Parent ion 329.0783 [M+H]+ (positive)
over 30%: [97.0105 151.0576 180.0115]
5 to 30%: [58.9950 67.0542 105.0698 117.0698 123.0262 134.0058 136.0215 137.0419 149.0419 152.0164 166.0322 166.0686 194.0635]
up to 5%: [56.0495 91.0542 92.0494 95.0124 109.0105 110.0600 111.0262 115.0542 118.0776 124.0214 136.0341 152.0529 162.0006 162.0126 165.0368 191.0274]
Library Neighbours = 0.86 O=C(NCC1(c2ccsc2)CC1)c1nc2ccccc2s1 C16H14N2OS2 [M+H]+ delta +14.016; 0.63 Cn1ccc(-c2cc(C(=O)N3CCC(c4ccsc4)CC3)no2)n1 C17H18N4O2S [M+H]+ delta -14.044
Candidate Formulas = C14H17O7P (-0.5 ppm), C17H16N2OS2 (+1.9 ppm), C16H18ClFO2S (+3.1 ppm), C15H21O2PS2 (-3.2 ppm), C16H12F4O3 (-3.8 ppm); 45 CHNOPSFCl formulas within 5 ppm
Formula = C17H16N2OS2
Fragments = 151.0576 C9H11S+; 134.0058 C7H4NS+; 97.0105 C5H5S+
Groups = amide; benzene ring; piperidine; thiophene; thiazole
Smiles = c1(C(=O)N2CCC(c3ccsc3)CC2)nc2ccccc2s1
Instrument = Orbitrap ID-X
Collision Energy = NCE 60
